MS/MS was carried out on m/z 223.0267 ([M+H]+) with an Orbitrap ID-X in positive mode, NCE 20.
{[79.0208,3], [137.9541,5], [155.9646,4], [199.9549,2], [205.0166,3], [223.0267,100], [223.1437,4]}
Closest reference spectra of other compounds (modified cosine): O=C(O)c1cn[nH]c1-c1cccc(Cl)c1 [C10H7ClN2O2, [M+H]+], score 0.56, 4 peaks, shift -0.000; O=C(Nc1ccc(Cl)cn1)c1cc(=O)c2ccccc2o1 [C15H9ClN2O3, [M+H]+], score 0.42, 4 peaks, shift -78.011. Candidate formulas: C9H7N2O3P (0.0 ppm), C10H7ClN2O2 (-0.8 ppm), C7H11Cl2F3 (+2.0 ppm), C8H3FN4O3 (+2.3 ppm); 10 CHNOPSFCl formulas within 5 ppm. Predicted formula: C10H7ClN2O2. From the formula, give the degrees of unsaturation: 8. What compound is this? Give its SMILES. O=C(O)c1ccn(-c2ccc(Cl)cc2)n1. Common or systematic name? 1-(4-chlorophenyl)-1H-pyrazole-3-carboxylic acid.
